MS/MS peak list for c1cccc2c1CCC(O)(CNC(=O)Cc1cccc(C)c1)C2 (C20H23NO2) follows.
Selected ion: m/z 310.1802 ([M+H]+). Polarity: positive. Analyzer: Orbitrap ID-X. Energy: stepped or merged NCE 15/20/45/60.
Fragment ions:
Product m/z  norm. int.   ion
======================================
105.0697     81           C8H9+
110.0597     26           C6H8NO+
115.0540     52           C9H7+
128.0618     429          C10H8+
134.0962     119          C9H12N+
143.0853     999          C11H11+
145.0646     21           C10H9O+
160.1119     37           C11H14N+
162.0912     69           C10H12NO+
292.1695     430          C20H22NO+
310.1773     123
